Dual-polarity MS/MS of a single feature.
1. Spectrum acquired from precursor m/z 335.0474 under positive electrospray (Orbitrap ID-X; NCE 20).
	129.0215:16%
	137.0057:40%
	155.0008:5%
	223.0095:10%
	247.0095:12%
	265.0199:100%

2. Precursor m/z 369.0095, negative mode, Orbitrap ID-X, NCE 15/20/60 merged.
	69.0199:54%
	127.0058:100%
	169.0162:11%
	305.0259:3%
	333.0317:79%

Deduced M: 334.0401 from 335.0474 as [M+H]+; 334.0401 from 369.0095 as [M+Cl]-.
Neutral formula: C13H11ClN6OS
Top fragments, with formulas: from the [M+H]+ precursor, 265.0199 C12H10ClN2OS+; 247.0095 C12H8ClN2S+; 155.0008 C6H4ClN2O+; 137.0057 C7H5OS+; 129.0215 C5H6ClN2+
Proposed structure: O=C(CC(c1ccsc1)n1cnnn1)Nc1ccc(Cl)cn1
